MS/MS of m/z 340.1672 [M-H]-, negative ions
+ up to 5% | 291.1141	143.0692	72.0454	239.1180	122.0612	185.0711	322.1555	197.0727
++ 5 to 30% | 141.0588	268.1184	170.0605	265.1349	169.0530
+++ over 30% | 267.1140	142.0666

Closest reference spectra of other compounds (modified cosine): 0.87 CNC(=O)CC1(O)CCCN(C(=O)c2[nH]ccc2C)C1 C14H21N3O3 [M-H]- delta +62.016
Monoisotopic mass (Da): 341.1739
Molecular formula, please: C19H23N3O3
Which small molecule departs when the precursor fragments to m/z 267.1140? C3H7NO
How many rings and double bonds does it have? 10
Connectivity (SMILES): CNC(=O)CC1(O)CCCN(C(=O)c2ccc(-c3ccccc3)[nH]2)C1
Instrument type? Bruker timsTOF Pro 2
Collision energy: 40 eV
CCS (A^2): 179.0
